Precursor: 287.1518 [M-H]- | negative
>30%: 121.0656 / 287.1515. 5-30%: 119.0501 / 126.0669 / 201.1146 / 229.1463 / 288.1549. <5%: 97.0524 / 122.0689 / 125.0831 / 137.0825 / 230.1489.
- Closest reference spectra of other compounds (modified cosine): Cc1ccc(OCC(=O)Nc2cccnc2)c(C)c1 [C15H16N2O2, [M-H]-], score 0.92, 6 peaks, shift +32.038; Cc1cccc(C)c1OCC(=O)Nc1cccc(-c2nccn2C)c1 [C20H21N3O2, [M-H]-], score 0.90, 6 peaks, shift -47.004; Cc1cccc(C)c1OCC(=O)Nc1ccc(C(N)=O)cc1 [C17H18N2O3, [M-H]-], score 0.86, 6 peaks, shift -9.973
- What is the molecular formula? C15H20N4O2
- Determine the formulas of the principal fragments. 229.1463 C13H17N4-, 201.1146 C11H13N4-, 121.0656 C8H9O-, 119.0501 C8H7O-, 97.0524 C3H5N4-
- Tentative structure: CCn1nc(C)nc1NC(=O)COc1ccc(C)c(C)c1
- What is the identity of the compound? 2-(3,4-dimethylphenoxy)-N-(1-ethyl-3-methyl-1H-1,2,4-triazol-5-yl)acetamide
- Which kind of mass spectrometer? Bruker timsTOF Pro 2
- Collision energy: 20/40/60 eV combined
- CCS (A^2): 175.5
